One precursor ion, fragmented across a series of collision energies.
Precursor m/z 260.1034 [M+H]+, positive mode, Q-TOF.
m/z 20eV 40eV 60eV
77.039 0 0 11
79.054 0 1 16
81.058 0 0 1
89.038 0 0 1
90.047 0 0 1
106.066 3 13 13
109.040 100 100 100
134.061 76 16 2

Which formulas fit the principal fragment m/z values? 134.061 C8H8NO+; 109.040 C5H5N2O+; 106.066 C7H8N+; 79.054 C6H7+; 77.039 C6H5+
Q: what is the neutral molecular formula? C13H13N3O3
Putative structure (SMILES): Cc1cc(C(=O)Nc2ccc(C(=O)O)c(C)c2)n[nH]1
